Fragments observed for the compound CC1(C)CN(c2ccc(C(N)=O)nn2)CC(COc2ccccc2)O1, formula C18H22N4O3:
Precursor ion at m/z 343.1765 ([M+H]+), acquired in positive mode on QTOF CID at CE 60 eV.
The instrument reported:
[151.062:100] = C6H7N4O+
[77.039:87] = C6H5+
[177.078:83] = C8H9N4O+
[134.072:70] = C7H8N3+
[79.030:58] = C4H3N2+
[105.071:54] = C8H9+
[120.057:43] = C6H6N3+
[191.094:39] = C9H11N4O+
CCS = 181.8
